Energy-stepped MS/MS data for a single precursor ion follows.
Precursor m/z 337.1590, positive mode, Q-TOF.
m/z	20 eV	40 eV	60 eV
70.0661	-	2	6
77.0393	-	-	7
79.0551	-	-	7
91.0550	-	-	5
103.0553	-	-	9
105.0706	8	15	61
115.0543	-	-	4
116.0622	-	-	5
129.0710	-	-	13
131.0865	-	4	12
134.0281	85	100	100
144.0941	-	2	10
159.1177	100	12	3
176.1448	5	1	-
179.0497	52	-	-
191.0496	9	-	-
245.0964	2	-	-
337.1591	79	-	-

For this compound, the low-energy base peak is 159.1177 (C12H15+) and the high-energy base peak is 134.0281 (C4H8NO2S+).
Adduct: [M+H]+
Formula: C17H24N2O3S
Smiles: S1(=O)(=O)CCCN1CC(=O)N1CCCCC1c1ccc(C)cc1
Name: 2-{2-[2-(4-methylphenyl)piperidin-1-yl]-2-oxoethyl}-1lambda6,2-thiazolidine-1,1-dione
